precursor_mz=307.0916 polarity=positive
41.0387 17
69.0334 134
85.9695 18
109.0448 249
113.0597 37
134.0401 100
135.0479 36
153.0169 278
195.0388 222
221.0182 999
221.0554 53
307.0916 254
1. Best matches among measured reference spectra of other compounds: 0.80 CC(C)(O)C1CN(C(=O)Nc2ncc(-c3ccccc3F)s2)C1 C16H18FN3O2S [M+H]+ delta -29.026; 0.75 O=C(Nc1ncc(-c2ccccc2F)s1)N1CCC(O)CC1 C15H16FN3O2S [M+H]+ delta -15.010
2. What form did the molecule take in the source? [M+H]+
3. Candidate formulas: C9H14F4N2O5 (+1.4 ppm), C15H15FN2O2S (+1.6 ppm), C12H16F2N2O3S (-2.1 ppm), C13H17F2O4P (+3.5 ppm), C10H16ClFN6S (+4.4 ppm); 27 CHNOPSFCl formulas within 5 ppm
4. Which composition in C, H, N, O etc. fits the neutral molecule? C15H15FN2O2S
5. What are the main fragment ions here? 221.0554 C11H10FN2S+, 221.0182 C10H6FN2OS+, 195.0388 C9H8FN2S+, 109.0448 C7H6F+, 69.0334 C4H5O+
6. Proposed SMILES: CC1OCCC1C(=O)Nc1ncc(-c2ccc(F)cc2)s1
7. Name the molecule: N-[5-(4-fluorophenyl)-1,3-thiazol-2-yl]-2-methyloxolane-3-carboxamide
8. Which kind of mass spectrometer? Orbitrap ID-X
9. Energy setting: stepped or merged NCE 20/30/60
